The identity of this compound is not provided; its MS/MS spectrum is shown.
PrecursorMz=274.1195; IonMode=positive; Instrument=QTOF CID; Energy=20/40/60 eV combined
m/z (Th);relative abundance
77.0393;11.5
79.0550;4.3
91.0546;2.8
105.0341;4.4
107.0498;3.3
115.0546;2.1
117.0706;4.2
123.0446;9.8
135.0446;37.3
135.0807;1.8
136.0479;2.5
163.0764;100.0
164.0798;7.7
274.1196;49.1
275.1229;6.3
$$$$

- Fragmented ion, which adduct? [M+H]+
- Best-fit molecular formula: C14H15N3O3
- What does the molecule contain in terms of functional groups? phenol; aniline nitrogen; benzene ring; pyrimidine
- Structure, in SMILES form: Oc1cc(NCc2ccc3c(c2)OCCCO3)ncn1
